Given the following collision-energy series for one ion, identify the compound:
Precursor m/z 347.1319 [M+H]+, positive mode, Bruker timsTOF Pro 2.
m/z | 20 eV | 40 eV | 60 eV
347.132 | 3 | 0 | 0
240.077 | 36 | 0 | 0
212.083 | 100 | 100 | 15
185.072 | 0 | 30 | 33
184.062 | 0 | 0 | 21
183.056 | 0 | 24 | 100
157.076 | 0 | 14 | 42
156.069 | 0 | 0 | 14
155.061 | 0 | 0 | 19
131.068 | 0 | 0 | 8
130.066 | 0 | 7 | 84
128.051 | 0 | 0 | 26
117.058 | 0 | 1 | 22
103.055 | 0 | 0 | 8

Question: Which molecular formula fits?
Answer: C17H16F2N4O2
Question: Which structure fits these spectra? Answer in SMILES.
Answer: O=C(CN1Cc2c(cnn2-c2ccccc2)C1=O)N1CC(C(F)F)C1
